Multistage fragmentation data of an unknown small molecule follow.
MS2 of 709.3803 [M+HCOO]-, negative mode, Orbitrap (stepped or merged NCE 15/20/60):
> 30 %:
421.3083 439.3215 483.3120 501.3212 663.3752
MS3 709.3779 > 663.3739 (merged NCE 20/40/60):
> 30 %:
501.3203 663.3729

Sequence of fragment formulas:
C37H57O13- -(CH2O2)-> C36H55O11-
FORMULA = C36H56O11
SMILES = CC1CCC2(C(=O)OC3OC(CO)C(O)C(O)C3O)CCC3(C)C(=CCC4C5(C)CCC(O)C(C)(C(=O)O)C5CCC43C)C2C1(C)O
NAME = Ilexsaponin A1
